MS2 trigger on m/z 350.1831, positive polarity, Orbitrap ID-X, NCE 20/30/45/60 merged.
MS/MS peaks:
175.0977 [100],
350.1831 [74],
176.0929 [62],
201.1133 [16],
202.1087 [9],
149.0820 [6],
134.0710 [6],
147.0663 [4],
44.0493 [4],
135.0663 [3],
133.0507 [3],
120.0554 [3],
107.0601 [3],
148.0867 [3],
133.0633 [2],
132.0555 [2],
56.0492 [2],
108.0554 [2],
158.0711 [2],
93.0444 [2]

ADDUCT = [M+H]+
FORMULA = C17H19N9
SMILES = Cc1cc2c(N3CCN(c4ncnc5c4ncn5C)CC3)nccn2n1
